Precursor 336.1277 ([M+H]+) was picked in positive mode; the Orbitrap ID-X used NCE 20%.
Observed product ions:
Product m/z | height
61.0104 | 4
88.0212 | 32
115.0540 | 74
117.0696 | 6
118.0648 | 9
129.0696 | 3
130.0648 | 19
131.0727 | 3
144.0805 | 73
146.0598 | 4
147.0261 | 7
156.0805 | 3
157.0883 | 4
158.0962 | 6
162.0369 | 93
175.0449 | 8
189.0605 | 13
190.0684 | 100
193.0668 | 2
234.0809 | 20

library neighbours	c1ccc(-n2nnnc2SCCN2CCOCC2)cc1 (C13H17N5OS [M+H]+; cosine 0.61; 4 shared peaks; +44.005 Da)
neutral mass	335.1205
formula	C18H17N5S
fragments	234.0809 C10H12N5S+, 190.0684 C11H12NS+, 144.0805 C10H10N+, 115.0540 C9H7+, 88.0212 C3H6NS+
smiles	C(#Cc1ccccc1)CNCCSc1nnnn1-c1ccccc1
